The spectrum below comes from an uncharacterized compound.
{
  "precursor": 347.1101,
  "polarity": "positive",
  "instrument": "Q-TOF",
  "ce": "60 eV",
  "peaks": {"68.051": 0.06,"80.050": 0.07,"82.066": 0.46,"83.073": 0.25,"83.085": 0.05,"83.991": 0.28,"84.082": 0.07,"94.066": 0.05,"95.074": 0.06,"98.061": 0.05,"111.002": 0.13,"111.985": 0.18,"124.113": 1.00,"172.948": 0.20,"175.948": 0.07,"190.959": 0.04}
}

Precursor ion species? [M+H]+
Write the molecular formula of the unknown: C14H22N2O4S2
Putative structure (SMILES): COC(=O)c1ncsc1S(=O)(=O)N1CCCC(C(C)(C)C)C1
